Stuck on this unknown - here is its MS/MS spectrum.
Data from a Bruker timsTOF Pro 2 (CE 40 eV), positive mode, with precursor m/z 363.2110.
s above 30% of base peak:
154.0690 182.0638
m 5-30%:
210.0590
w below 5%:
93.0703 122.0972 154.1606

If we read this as [M+H]+, the neutral should be 363.2110 - 1.0073 = 362.2037 Da.
Elemental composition C20H30N2O2S (+2.6 ppm, RDBE 7), picked from 44 formulas within 10 ppm.
Reading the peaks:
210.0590 C10H12NO2S+, loss of C10H19N
182.0638 C9H12NOS+, loss of C11H19NO
154.0690 C8H12NS+, loss of C12H19NO2
So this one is N-cyclopropyl-N-(4-methylcyclohexyl)-2-{2-oxo-2H,3H,4H,5H,6H,7H,8H-cyclohepta[d][1,3]thiazol-3-yl}acetamide, C20H30N2O2S, with SMILES CC1CCC(N(C(=O)Cn2c3c(sc2=O)CCCCC3)C2CC2)CC1.
